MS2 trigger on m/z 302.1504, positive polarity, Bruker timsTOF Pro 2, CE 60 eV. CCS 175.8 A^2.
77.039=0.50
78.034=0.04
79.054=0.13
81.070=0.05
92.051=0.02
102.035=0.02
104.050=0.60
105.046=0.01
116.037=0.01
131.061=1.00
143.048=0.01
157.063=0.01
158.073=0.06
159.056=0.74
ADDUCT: [M+H]+
CANDIDATE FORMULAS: C9H19N9OS (-0.7 ppm), C16H19N3O3 (+1.6 ppm), C14H16FN7 (-6.6 ppm), C12H25ClFNO4 (-8.3 ppm); 31 CHNOPSFCl formulas within 10 ppm
FORMULA: C16H19N3O3
FRAGMENTS: 159.056 C9H7N2O+, 131.061 C8H7N2+, 104.050 C7H6N+, 79.054 C6H7+, 77.039 C6H5+
GROUPS: carboxylic acid, amide, pyridine, imidazole
SMILES: Cc1ccn2cc(C(=O)NC3(C(=O)O)CCCCC3)nc2c1
NAME: 1-{7-methylimidazo[1,2-a]pyridine-2-amido}cyclohexane-1-carboxylic acid
